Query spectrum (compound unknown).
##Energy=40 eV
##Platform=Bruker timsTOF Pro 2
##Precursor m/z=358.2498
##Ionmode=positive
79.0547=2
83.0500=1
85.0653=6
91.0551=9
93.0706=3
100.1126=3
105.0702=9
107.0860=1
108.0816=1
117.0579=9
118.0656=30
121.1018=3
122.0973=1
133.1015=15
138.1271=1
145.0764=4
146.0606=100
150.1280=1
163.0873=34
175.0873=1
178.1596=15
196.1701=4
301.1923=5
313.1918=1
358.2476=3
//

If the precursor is [M+H]+, then M = 358.2498 - 1.0073 = 357.2425 Da.
Mass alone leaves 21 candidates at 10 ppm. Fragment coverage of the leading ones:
C14H31N9S +0.6 ppm, 42%
C21H31N3O2 +2.5 ppm, 100%
C16H32ClN7 +4.9 ppm, 79%
C14H28FN9O +6.8 ppm, 57%
Annotation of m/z 83.0500 as C5H7O+ requires C21H31N3O2; C16H32ClN7 cannot supply it.
C21H31N3O2 (+2.5 ppm, RDBE 8) gives the best fit to the product ions.
My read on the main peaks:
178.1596 C12H20N+, loss of C9H12N2O2
163.0873 C9H11N2O+, loss of C12H21NO
146.0606 C9H8NO+, loss of C12H24N2O
133.1015 C10H13+, loss of C11H19N3O2
118.0656 C8H8N+, loss of C13H24N2O2
Result: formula C21H31N3O2, SMILES CCN1CC2(CC(O)C(NC(=O)c3cccnc3C3CC3)C2)C1C(C)C
